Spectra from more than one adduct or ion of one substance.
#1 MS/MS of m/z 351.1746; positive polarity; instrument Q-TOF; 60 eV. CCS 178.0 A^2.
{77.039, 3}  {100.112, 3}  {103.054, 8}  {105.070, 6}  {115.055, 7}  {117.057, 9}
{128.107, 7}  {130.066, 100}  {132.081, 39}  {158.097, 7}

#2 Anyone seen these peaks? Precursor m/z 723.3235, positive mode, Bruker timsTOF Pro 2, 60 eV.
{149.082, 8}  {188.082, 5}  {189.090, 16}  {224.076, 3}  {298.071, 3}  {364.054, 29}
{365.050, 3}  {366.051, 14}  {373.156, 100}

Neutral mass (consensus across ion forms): 350.1673 from 351.1746 as [M+H]+; 350.1671 from 723.3235 as [2M+Na]+
Question: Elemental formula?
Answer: C18H26N2O3S
Question: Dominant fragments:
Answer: from the [2M+Na]+ precursor, 373.156 C18H26N2NaO3S+
Question: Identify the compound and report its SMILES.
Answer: CCS(=O)(=O)N1Cc2ccccc2CC1C(=O)N1CCCC(C)C1
